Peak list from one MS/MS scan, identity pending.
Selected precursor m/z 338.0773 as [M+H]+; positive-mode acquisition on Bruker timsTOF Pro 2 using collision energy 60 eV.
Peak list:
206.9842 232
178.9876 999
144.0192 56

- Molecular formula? C14H15ClF3NO3
- Structure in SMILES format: COC1CC(CO)N(C(=O)c2ccc(Cl)c(C(F)(F)F)c2)C1
